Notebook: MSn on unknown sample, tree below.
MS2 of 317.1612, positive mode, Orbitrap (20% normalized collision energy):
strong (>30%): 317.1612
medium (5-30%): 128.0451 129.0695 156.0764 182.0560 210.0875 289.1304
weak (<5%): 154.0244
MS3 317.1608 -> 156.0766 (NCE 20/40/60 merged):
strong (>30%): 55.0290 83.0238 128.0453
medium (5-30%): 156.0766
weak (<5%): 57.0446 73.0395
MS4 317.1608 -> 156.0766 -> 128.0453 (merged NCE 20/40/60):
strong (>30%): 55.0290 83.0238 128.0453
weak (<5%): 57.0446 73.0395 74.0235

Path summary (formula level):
C16H21N4O3+ -(C10H11NO)-> C6H10N3O2+ -(C2H4)-> C4H6N3O2+
{"adduct": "[M+H]+", "formula": "C16H20N4O3", "smiles": "CCOc1ncc(NC(=O)Nc2ccccc2C)c(OCC)n1"}
